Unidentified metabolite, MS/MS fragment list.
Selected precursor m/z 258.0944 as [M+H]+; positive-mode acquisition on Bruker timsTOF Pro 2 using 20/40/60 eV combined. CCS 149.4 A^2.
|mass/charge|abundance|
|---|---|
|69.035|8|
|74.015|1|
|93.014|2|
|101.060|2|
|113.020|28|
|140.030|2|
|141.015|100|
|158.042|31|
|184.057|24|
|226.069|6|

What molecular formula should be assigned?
C12H13F2NO3
What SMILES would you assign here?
O(C)C(=O)CC(C)NC(=O)c1c(F)cccc1F
